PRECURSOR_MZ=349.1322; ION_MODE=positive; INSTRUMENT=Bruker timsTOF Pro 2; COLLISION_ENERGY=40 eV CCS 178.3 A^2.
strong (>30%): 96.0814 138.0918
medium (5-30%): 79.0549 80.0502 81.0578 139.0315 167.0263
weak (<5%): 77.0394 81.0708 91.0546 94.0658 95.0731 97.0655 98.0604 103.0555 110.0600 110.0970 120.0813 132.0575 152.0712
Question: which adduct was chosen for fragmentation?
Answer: [M+H]+
Question: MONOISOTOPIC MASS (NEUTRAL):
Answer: 348.1241
Question: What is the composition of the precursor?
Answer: C18H22ClN2O3+
Question: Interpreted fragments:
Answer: 167.0263 C9H8ClO+, 139.0315 C8H8Cl+, 138.0918 C8H12NO+, 110.0970 C7H12N+, 96.0814 C6H10N+, 81.0578 C5H7N+, 80.0502 C5H6N+, 79.0549 C6H7+
Question: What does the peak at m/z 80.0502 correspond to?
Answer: C5H6N+
Question: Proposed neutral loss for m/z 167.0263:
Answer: C9H14N2O2
Question: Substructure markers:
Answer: 77.0394 = phenyl
Question: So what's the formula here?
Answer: C18H21ClN2O3
Question: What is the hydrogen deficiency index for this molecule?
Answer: 9
Question: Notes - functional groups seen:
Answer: amide, benzene ring, aryl chloride
Question: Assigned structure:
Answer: Cc1noc(C)c1C(C)(C)NC(=O)C1COc2ccc(Cl)cc2C1
Question: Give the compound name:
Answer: 6-chloro-N-[2-(3,5-dimethyl-1,2-oxazol-4-yl)propan-2-yl]-3,4-dihydro-2H-1-benzopyran-3-carboxamide
